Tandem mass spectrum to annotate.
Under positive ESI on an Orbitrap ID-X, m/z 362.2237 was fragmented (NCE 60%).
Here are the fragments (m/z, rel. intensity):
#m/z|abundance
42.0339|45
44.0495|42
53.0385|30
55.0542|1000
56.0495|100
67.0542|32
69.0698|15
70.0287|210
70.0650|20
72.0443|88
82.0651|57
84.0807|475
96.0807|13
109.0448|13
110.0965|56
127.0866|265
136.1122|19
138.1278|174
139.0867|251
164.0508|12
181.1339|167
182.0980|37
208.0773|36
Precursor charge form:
[M+H]+
Provide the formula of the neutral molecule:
C20H28FN3O2
Structural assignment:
O=C(NC1CCN(CC2CC2)CC1)N1CCOC(c2cccc(F)c2)C1
